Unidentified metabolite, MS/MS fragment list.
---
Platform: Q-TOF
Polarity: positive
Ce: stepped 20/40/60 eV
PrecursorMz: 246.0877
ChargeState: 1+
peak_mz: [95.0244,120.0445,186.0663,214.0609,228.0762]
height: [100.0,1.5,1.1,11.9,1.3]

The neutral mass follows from [M+H]+ as 246.0877 - 1.0073 = 245.0804 Da.
19 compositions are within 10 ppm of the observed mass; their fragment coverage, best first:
C12H11N3O3 +1.6 ppm, 100%
C9H12FN3O4 -3.1 ppm, 100%
C7H12ClN7O +5.1 ppm, 100%
Candidate C12H11N3O3 preferred (+1.6 ppm, RDBE 9); candidates such as C9H12FN3O4 achieve the same coverage only with more heteroatom kinds.
Assigned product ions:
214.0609 C11H8N3O2+, loss of methanol (CH4O)
95.0244 C4H3N2O+, loss of C8H9NO2
Identified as COC(=O)c1cccc(NC(=O)c2cc[nH]n2)c1 (molecular formula C12H11N3O3).
